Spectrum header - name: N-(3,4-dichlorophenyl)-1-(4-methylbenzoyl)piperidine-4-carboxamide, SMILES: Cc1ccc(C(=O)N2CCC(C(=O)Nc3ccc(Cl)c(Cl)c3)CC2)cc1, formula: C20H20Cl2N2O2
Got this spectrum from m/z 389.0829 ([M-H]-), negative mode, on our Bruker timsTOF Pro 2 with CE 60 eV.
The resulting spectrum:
INTENSE: 159.973 [C6H4Cl2N-] | MODERATE: 200.108 [C13H14NO-] 91.054 [C7H7-] 123.996 [C6H3ClN-] | FAINT: 160.077 [C10H10NO-]
